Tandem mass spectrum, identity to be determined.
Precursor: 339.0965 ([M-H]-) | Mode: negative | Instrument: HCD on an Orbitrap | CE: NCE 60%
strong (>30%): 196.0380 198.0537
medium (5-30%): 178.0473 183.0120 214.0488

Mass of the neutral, [M-H]- basis: 339.0965 + 1.0073 = 340.1038 Da
Accurate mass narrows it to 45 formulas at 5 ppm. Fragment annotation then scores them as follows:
C11H21FN4O3S2 -0.4 ppm, 100%
C16H15F3N2O3 +0.9 ppm, 100%
C12H25N2O3PS2 -1.9 ppm, 91%
Rather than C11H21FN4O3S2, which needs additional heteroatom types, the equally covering C16H15F3N2O3 is selected (+0.9 ppm, RDBE 9).
How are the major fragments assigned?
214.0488 C10H7F3NO-, loss of C6H7NO2
198.0537 C10H7F3N-, loss of C6H7NO3
196.0380 C10H5F3N-, loss of C6H9NO3
178.0473 C10H6F2N-, loss of C6H8FNO3
Pretty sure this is Cn1c(C(=O)N2CCC(C(=O)O)C2)cc2cc(C(F)(F)F)ccc21 - formula checks out as C16H15F3N2O3.
